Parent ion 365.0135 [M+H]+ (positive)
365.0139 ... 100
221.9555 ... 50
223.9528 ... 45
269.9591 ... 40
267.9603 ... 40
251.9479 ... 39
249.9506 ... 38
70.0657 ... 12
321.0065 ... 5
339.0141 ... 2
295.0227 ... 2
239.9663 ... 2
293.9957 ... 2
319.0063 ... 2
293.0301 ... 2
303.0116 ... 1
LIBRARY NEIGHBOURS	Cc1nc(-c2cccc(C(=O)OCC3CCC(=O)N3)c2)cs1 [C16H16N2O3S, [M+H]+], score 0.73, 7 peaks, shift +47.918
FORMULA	C15H13BrN2O4
FRAGMENTS	249.9506 C10H5BrNO2+, 221.9555 C9H5BrNO+, 70.0657 C4H8N+
SMILES	O=C(O)CN(C(=O)c1cc(=O)c2cc(Br)ccc2[nH]1)C1CC1
INSTRUMENT	Bruker timsTOF Pro 2
COLLISION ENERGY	20 eV
CCS	173.8
